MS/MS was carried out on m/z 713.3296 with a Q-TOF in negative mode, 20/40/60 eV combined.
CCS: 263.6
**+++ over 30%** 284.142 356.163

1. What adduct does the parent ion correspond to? [2M-H]-
2. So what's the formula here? C19H23N3O4
3. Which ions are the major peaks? 356.163 C19H22N3O4-, 284.142 C16H18N3O2-
4. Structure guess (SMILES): Cc1nn(CCC(=O)O)c(C)c1NC(=O)c1cccc(C2CCOC2)c1
